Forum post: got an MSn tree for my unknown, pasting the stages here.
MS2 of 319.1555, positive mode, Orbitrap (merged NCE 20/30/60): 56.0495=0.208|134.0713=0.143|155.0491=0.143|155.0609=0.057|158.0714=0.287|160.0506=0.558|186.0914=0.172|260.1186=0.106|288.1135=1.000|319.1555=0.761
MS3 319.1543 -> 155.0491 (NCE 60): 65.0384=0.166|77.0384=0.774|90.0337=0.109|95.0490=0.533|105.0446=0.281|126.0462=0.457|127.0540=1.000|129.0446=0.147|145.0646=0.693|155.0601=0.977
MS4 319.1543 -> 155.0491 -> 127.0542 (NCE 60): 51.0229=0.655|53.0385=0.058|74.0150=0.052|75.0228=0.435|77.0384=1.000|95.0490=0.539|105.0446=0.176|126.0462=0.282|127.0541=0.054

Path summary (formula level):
C19H19N4O+ -(C8H12N4)-> C11H7O+ -(CO)-> C10H7+
Adduct	[M+H]+
Formula	C19H18N4O
Smiles	CNC(=O)C1=C(C)Nc2nc3ccccc3n2C1c1ccccc1
Name	N,2-dimethyl-4-phenyl-1,4-dihydropyrimido[1,2-a]benzimidazole-3-carboxamide
